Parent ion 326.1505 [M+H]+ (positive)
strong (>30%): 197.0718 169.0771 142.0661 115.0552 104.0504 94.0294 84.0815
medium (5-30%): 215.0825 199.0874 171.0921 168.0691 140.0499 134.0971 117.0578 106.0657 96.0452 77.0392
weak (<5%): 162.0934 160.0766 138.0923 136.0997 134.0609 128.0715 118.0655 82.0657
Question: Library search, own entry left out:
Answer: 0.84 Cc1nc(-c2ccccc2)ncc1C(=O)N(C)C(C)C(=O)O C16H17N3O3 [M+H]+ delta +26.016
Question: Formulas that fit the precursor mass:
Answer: C9H21FN7O3P (+1.4 ppm), C18H19N3O3 (+1.8 ppm), C13H20ClN7O (+4.4 ppm), C13H25FNO5P (-6.8 ppm), C14H25ClFNO4 (-7.4 ppm); 37 CHNOPSFCl formulas within 10 ppm
Question: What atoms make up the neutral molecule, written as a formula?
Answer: C18H19N3O3
Question: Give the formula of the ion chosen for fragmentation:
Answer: C18H20N3O3+
Question: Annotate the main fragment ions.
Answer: 197.0718 C12H9N2O+, 169.0771 C11H9N2+, 168.0691 C11H8N2+, 94.0294 C5H4NO+, 84.0815 C5H10N+
Question: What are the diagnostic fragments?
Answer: 84.0815 = tetrahydropyridinium (piperidine type); 77.0392 = phenyl
Question: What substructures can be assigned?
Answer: carboxylic acid, amide, benzene ring, piperidine, pyrimidine
Question: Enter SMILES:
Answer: Cc1nc(-c2ccccc2)ncc1C(=O)N1CCCCC1C(=O)O
Question: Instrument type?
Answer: Bruker timsTOF Pro 2
Question: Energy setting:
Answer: 60 eV
Question: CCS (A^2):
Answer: 180.2
